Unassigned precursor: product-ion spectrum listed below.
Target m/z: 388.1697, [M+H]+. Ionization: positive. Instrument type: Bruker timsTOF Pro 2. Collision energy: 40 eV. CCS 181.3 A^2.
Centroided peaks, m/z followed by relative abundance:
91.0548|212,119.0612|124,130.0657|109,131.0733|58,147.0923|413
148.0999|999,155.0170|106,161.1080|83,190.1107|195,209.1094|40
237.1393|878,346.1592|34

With [M+H]+ as the ion type, we get M = 388.1697 - 1.0073 = 387.1624.
Of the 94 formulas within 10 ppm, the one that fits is C20H25N3O3S (+2.0 ppm, RDBE 10).
What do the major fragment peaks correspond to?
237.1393 C16H17N2+, loss of C4H9NO3S
190.1107 C11H14N2O+, loss of C9H12NO2S
161.1080 C10H13N2+, loss of C10H13NO3S
155.0170 C7H7O2S+, loss of C13H19N3O
148.0999 C9H12N2+, loss of C11H14NO3S
147.0923 C9H11N2+, loss of C11H15NO3S
130.0657 C9H8N+, loss of C11H18N2O3S
119.0612 C7H7N2+, loss of C13H19NO3S
91.0548 C7H7+, loss of C13H19N3O3S; benzyl/tropylium
Substructures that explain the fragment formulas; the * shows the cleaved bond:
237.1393 *c1cccc(CN2CCCN(*)c3ccccc32)c1
190.1107 *N1CCCN(C(C)=O)c2ccccc21
161.1080 *CN1CCCN(*)c2ccccc21
155.0170 *Cc1cccc(S(*)(=O)=O)c1
Formula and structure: C20H25N3O3S; N1(C(C)=O)CCCN(Cc2cccc(S(=O)(=O)N(C)C)c2)c2ccccc21
